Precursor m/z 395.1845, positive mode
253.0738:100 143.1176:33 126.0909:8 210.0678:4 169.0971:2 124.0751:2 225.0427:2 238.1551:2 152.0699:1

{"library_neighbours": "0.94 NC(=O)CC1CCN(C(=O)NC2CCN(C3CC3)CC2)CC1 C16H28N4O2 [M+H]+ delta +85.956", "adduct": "[M+H]+", "formula": "C19H27ClN4O3", "precursor_ion": "C19H28ClN4O3+", "smiles": "NC(=O)CC1CCN(C(=O)NC2CCN(c3cc(Cl)ccc3OC)C2)CC1", "instrument": "Orbitrap ID-X", "collision_energy": "30% (normalized)"}
